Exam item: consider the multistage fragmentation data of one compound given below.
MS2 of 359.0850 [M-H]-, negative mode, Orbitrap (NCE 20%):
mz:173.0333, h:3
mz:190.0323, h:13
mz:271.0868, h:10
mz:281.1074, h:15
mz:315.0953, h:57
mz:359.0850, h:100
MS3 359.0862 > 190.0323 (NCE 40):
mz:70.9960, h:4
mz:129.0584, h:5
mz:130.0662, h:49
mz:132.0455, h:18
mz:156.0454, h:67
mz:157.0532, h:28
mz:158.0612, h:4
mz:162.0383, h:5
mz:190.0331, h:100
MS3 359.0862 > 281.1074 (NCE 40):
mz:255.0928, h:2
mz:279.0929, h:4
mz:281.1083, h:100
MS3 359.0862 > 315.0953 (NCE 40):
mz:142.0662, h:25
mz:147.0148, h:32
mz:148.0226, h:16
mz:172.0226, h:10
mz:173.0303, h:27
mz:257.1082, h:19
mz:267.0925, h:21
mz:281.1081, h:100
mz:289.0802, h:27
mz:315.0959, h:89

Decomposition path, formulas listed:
C21H15N2O2S- -(C11H7NO)-> C10H8NOS-
C21H15N2O2S- -(CH2O2S)-> C20H13N2-
C21H15N2O2S- -(CO2)-> C20H15N2S-
Formula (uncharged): C21H16N2O2S. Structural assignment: CC1SC2(C(=O)Nc3ccccc32)N(c2ccc3ccccc3c2)C1=O. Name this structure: 5'-methyl-3'-(2-naphthyl)-1,3-dihydrospiro(2H-indole-3,2'-[1,3]-thiazolidine)-2,4'-dione.
